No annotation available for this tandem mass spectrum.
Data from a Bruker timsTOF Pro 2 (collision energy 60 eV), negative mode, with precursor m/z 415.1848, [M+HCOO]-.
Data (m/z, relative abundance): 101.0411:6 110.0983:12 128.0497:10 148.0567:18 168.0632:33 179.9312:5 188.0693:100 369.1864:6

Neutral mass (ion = [M+HCOO]-): 415.1848 - 44.9982 = 370.1866 Da.
Mass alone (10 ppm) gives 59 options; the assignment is C19H25F3N2O2, error -0.6 ppm, RDBE 7.
Main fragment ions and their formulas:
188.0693 C9H9F3N-, loss of C11H17NO4
168.0632 C9H8F2N-, loss of C11H18FNO4
148.0567 C9H7FN-, loss of C11H19F2NO4
128.0497 C9H6N-, loss of C11H20F3NO4
110.0983 C7H12N-, loss of C13H14F3NO4
Fragment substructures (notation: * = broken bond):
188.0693 *Nc1cccc(CCC(F)(F)F)c1
110.0983 *CCN(*)C1CCCC1
The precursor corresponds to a C19H25F3N2O2 species with structure O=C(Nc1cccc(CCC(F)(F)F)c1)C1COCCN1C1CCCC1.
